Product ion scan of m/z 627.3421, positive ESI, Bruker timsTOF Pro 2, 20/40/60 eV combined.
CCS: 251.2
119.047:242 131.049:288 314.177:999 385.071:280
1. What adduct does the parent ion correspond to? [2M+H]+
2. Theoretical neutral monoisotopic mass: 313.1678
3. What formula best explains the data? C19H23NO3
4. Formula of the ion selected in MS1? C38H47N2O6+
5. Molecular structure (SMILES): O=C(O)C1CN(C(=O)c2ccc(C3CCC3)cc2)CC1C1CC1
